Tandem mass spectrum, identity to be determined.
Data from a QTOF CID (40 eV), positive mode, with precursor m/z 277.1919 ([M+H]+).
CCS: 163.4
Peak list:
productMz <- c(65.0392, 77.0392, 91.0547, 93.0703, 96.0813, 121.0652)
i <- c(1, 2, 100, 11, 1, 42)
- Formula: C16H24N2O2
- SMILES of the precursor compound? COc1ccccc1CN1CCCC(CC(N)=O)CC1
